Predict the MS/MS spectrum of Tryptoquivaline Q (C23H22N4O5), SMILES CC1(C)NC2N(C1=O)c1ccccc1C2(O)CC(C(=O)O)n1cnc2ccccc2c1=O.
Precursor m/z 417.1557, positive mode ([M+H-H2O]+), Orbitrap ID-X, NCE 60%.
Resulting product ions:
low, ≤ 5 %: 207.092 [C14H11N2+] 130.065 [C9H8N+] 156.081 [C11H10N+] 173.071 [C10H9N2O+] 58.065 [C3H8N+] 286.098 [C18H12N3O+] | mid, 5–30 %: 185.071 [C11H9N2O+] 197.108 [C13H13N2+] 182.097 [C13H12N+] 243.113 [C14H15N2O2+] 147.055 [C8H7N2O+] 225.103 [C14H13N2O+] 199.123 [C13H15N2+] 167.073 [C12H9N+] 185.108 [C12H13N2+] | high, > 30 %: 183.092 [C12H11N2+]
